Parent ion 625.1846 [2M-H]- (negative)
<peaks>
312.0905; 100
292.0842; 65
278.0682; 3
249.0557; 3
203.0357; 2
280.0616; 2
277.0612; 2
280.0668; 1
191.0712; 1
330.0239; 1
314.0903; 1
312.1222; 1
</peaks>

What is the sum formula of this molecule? C15H12FN5O2. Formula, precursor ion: C30H23F2N10O4-. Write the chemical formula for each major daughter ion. 312.0905 C15H11FN5O2-; 292.0842 C15H10N5O2-; 278.0682 C14H8N5O2-. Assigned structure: COc1ncccc1C(=O)Nc1cc(-c2nc[nH]n2)ccc1F. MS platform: Bruker timsTOF Pro 2. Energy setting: 20/40/60 eV combined. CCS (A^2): 229.9.
